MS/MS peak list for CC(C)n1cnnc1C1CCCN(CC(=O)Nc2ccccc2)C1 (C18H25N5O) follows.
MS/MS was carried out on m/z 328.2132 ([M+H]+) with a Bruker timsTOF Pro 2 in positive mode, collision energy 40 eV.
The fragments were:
165.1139 : 100 (C8H13N4+), 207.1610 : 44 (C11H19N4+), 164.1188 : 38 (C9H14N3+), 122.0717 : 34 (C6H8N3+), 138.1031 : 17 (C7H12N3+), 96.0563 : 15 (C4H6N3+), 96.0815 : 9 (C6H10N+), 106.0658 : 7 (C7H8N+), 124.0878 : 3 (C6H10N3+)
CCS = 183.7
